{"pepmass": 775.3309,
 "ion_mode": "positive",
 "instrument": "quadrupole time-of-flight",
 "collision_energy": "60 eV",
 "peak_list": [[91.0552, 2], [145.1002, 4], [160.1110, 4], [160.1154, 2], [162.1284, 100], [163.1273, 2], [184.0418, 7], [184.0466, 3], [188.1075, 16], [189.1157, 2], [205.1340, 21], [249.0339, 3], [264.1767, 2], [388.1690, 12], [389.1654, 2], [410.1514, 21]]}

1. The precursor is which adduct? [2M+H]+
2. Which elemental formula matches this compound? C20H25N3O3S
3. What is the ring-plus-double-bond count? 10
4. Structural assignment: CC(NC(=O)N1CCC(c2ccccc2)CC1)c1cccc(S(N)(=O)=O)c1
